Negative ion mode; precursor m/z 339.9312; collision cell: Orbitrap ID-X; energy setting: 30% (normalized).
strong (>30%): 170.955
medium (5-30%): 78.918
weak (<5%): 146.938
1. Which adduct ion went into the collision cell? [M-H]-
2. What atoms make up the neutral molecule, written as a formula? C12H9BrClN3S
3. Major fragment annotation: 78.918 Br-
4. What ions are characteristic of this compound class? 78.918 = bromide
5. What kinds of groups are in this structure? aniline nitrogen, benzene ring, pyridine, aryl chloride, aryl bromide
6. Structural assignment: S=C(Nc1ccc(Cl)cc1)Nc1ccc(Br)cn1
